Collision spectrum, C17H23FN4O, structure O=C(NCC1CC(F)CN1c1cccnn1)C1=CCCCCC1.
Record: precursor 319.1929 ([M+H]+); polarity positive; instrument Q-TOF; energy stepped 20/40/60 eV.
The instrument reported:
Big peaks: 319.194	95.086
Mid-size peaks: 180.094	123.081	160.087	67.054	197.120	93.070
Small peaks: 299.188
